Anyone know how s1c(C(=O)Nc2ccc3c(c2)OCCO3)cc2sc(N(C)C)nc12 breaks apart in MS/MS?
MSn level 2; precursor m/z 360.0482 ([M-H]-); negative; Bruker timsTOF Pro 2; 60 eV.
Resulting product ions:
Major (over 30%) | 94.984
Moderate (5 to 30%) | 183.006 [C7H7N2S2-],167.983 [C6H4N2S2-]
Minor (up to 5%) | 112.952
CCS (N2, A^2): 192.6
